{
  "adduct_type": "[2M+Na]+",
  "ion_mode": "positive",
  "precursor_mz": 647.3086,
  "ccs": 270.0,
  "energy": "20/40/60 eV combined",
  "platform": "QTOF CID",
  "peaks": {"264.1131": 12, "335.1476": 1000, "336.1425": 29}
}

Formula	C17H20N4O2
Fragments	335.1476 C17H20N4NaO2+
Smiles	CC(=O)N1CC(C(=O)Nc2cc(-c3cc(C)cc(C)c3)n[nH]2)C1
